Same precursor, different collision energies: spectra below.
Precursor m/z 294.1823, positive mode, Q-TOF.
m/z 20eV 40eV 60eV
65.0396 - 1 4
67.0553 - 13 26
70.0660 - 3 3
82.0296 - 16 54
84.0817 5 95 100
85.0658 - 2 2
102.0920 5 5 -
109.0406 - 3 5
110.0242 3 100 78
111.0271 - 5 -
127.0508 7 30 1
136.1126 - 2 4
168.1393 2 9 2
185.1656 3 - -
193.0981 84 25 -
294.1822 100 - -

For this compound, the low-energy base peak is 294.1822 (C15H24N3O3+) and the high-energy base peak is 84.0817 (C5H10N+).
Give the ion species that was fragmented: [M+H]+. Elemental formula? C15H23N3O3. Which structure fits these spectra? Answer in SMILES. COC1CCN(C2CCCC2NC(=O)Cc2ccon2)C1.
